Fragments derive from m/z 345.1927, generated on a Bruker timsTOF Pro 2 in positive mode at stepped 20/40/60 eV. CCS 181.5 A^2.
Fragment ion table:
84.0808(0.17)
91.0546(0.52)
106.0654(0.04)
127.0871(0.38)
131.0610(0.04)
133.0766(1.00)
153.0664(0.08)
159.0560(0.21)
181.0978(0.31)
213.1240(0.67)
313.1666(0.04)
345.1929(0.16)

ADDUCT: [M+H]+
FORMULA: C18H24N4O3
SMILES: COCCC(=O)N1CCC(Nc2nc(-c3ccc(C)cc3)no2)CC1
